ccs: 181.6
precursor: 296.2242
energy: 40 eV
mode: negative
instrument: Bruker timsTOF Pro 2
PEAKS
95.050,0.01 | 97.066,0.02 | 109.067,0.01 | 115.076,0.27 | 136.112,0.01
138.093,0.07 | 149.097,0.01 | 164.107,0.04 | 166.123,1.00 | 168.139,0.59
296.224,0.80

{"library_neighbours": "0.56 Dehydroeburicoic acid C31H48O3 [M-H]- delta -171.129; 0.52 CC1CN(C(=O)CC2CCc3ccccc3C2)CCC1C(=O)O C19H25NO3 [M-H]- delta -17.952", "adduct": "[M-H]-", "formula": "C17H31NO3", "fragments": "168.139 C10H18NO-; 166.123 C10H16NO-; 164.107 C10H14NO-; 138.093 C8H12NO-; 115.076 C6H11O2-", "smiles": "CCC(CC)(CNC1CCC2(CCOCC2)CC1)C(=O)O", "name": "2-ethyl-2-[({3-oxaspiro[5.5]undecan-9-yl}amino)methyl]butanoic acid"}
